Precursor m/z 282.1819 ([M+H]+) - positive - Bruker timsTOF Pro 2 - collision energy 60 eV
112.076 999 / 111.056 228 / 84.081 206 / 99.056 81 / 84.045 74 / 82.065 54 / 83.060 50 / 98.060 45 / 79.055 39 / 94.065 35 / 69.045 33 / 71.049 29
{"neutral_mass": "281.1739", "formula": "C14H23N3O3", "smiles": "N1(CCC2(O)CCC2)CC(C)OC(c2nnc(C)o2)C1"}
